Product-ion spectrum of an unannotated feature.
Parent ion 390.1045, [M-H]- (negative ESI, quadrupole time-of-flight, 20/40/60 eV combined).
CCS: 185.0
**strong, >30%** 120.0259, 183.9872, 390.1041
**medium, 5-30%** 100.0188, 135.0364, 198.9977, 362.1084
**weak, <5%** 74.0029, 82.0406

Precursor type [M-H]-; M(neutral) = 390.1045 + 1.0073 = 391.1118 Da.
Accurate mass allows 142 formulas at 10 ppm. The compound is C17H18FN5O3S (+0.9 ppm, 11 rings plus double bonds).
Candidate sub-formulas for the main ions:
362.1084 C16H17FN5O2S-, loss of carbon monoxide (CO)
183.9872 C7H3FNO2S-, loss of C10H14N4O
120.0259 C7H3FN-, loss of C10H14N4O3S
100.0188 C7H2N-, loss of C10H15FN4O3S
Fragment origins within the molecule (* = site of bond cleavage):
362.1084 *C(CCCN(*)c1ccnn1CC)NS(=O)(=O)c1ccc(F)cc1C#N
183.9872 *S(=O)(=O)c1ccc(F)cc1C#N
120.0259 *c1ccc(F)cc1C#N
100.0188 *c1ccc(*)c(C#N)c1
Conclusion: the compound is C1CC(NS(=O)(=O)c2ccc(F)cc2C#N)C(=O)N(c2ccnn2CC)C1, formula C17H18FN5O3S.
